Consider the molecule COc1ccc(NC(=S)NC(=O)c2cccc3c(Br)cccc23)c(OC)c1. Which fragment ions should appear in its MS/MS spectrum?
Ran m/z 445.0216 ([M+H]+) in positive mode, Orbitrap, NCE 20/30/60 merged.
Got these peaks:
- pk 249.9861 100 "C11H9BrNO+"
- pk 232.9590 95
- pk 154.0856 30 "C8H12NO2+"
- pk 204.9628 28
- pk 128.0610 26
- pk 222.9735 7
- pk 196.0422 6 "C9H10NO2S+"
- pk 181.0172 5
- pk 206.9802 5 "C10H8Br+"
- pk 126.0453 4
- pk 139.0615 4
- pk 445.0215 4 "C20H18BrN2O3S+"
